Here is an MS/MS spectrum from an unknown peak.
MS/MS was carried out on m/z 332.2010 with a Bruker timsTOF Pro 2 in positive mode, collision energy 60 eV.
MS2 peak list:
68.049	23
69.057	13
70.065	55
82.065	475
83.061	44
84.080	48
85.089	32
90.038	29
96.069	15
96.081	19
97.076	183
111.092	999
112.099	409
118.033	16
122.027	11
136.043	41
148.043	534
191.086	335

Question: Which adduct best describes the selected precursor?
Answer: [M+H]+
Question: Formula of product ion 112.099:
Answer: C6H12N2+
Question: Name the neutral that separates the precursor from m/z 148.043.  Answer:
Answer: C10H20N2O
Question: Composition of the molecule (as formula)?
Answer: C15H29N3O3S
Question: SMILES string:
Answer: C1CCCC(NC(=O)CN2CCCN(S(C)(=O)=O)CC2)C1C
